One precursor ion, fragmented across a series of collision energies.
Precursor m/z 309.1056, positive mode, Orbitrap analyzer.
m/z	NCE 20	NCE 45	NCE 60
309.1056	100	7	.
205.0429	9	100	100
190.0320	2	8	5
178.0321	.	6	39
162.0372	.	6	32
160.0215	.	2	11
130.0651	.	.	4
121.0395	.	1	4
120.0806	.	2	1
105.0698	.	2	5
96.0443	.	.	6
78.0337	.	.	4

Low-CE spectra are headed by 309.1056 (C18H17N2OS+); high-CE spectra are headed by 205.0429 (C10H9N2OS+).
Adduct: [M+H]+
Fragments: 205.0429 C10H9N2OS+; 162.0372 C9H8NS+; 160.0215 C9H6NS+
Formula: C18H16N2OS
Smiles: CC(NC(=O)c1ccc(-c2cccs2)nc1)c1ccccc1
Name: N-(1-PHENYLETHYL)-6-(THIOPHEN-2-YL)PYRIDINE-3-CARBOXAMIDE
